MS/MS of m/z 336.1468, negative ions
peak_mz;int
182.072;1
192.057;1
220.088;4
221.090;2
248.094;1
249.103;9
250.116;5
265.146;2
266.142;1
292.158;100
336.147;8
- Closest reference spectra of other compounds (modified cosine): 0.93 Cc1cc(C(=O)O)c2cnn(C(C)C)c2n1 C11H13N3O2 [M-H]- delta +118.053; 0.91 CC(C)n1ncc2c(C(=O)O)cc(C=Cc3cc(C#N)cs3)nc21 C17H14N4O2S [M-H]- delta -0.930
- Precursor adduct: [M-H]-
- Candidate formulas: C18H19N5O2 (+0.6 ppm), C17H24ClN3O2 (-4.8 ppm), C16H18F3N5 (+7.8 ppm), C18H24FNO2S (+8.6 ppm); 37 CHNOPSFCl formulas within 10 ppm
- Formula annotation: C18H19N5O2
- Fragmentation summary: 292.158 C17H18N5-
- Identify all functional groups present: carboxylic acid; pyridine; pyrazole
- Connectivity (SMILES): CC(C)n1ncc2c(C(=O)O)cc(C=Cc3cc4n(n3)CCC4)nc21
- MS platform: Bruker timsTOF Pro 2
- Collision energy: 20/40/60 eV combined
- Collision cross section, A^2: 212.0
